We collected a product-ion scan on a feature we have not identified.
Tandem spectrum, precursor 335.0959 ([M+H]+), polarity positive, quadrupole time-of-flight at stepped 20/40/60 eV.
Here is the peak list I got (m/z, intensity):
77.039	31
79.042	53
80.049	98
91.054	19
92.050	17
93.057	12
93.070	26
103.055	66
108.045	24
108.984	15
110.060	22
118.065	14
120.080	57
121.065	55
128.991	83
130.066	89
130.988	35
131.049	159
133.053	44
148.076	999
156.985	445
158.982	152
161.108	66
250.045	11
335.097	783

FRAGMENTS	156.985 C7H3ClFO+; 131.049 C9H7O+; 128.991 C6H3ClF+; 121.065 C8H9O+; 120.080 C8H10N+; 103.055 C8H7+; 80.049 C5H6N+; 79.042 C5H5N+
DIAGNOSTIC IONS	77.039 = phenyl
FORMULA	C17H16ClFN2O2
SMILES	CN(C(=O)c1ccc(Cl)cc1F)C1CCOC1c1cccnc1
NAME	4-chloro-2-fluoro-N-methyl-N-[(2R,3S)-2-(pyridin-3-yl)oxolan-3-yl]benzamide
